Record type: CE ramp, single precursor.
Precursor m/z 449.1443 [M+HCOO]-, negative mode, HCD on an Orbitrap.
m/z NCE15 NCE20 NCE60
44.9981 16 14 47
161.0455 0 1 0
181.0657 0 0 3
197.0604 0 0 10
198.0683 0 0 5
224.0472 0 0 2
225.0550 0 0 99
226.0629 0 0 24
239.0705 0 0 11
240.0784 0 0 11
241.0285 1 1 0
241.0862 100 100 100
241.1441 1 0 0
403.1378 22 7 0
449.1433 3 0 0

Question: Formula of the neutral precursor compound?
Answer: C21H24O8
Question: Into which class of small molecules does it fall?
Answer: Stilbene glycosides
Question: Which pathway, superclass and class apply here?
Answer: Shikimates and Phenylpropanoids; Stilbenoids
Question: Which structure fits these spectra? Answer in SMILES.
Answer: COc1cc(O)cc(C=Cc2ccc(OC3OC(CO)C(O)C(O)C3O)cc2)c1
Question: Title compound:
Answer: Pinostilbenoside
